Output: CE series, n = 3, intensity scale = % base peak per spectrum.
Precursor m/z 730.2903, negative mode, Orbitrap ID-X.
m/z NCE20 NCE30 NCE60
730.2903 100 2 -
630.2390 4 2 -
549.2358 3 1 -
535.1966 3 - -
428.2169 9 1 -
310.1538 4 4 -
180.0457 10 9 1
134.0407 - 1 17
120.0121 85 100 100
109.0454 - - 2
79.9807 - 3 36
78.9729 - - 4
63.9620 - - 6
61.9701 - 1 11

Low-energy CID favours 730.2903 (C35H45FN5O9S-), whereas high-energy CID favours 120.0121 (C3H6NO2S-).
adduct	[M-H]-
fragments	134.0407 C8H5FN-; 120.0121 C3H6NO2S-; 79.9807 H2NO2S-; 61.9701 NOS-
formula	C35H46FN5O9S
smiles	O=C(NS(=O)(=O)C1CC1)C12CC1C=CCCCCCC(NC(=O)OC(C)(C)C)C(=O)N1CC(OC(=O)N3Cc4cccc(F)c4C3)CC1C(=O)N2
name	Danoprevir
